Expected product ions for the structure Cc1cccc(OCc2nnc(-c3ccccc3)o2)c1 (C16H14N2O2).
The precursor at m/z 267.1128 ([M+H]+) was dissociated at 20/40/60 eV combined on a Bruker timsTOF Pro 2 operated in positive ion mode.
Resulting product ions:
267.1132; 17 C16H15N2O2+
160.0634; 37 C9H8N2O+
159.0556; 25 C9H7N2O+
146.0606; 3
121.0652; 9 C8H9O+
118.0541; 9 C7H6N2+
105.0341; 100 C7H5O+
103.0545; 42 C8H7+
91.0548; 8 C7H7+
91.0423; 5
77.0393; 55 C6H5+
Collision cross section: 167.3
